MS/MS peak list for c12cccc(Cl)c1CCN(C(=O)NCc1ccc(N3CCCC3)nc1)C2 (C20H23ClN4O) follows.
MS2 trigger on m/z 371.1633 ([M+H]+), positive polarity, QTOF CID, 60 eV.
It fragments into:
# m/z  Intensität [%]
92.050  3
105.046  3
106.066  2
107.062  2
119.061  7
120.068  6
133.040  11
133.077  5
150.067  7
161.108  9
162.066  100
162.115  4
174.067  3
187.075  2
202.098  58
204.114  72
